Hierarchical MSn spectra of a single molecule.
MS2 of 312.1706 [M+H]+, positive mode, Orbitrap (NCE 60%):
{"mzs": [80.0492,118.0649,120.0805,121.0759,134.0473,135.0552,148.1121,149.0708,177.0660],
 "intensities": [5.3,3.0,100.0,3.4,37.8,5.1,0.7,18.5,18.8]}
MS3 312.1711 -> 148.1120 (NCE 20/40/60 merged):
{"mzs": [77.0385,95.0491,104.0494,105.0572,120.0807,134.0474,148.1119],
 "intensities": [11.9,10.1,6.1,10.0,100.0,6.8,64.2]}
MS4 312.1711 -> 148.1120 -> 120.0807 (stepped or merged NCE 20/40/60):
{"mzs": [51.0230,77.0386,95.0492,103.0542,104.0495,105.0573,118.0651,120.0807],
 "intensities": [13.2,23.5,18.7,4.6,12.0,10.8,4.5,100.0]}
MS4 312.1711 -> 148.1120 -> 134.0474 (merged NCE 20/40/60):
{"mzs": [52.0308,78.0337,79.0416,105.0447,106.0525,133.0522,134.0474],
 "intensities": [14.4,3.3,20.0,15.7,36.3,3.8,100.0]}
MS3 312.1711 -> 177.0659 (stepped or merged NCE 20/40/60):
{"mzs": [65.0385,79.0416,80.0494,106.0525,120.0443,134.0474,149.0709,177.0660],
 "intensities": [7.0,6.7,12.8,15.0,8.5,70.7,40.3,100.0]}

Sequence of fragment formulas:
C18H22N3O2+ -(C8H8N2O2)-> C10H14N+ -(C2H4)-> C8H10N+
C18H22N3O2+ -(C9H13N)-> C9H9N2O2+
1. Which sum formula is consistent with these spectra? C18H21N3O2
2. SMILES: CN(CCCNc1cccc2c1NC(=O)CO2)c1ccccc1
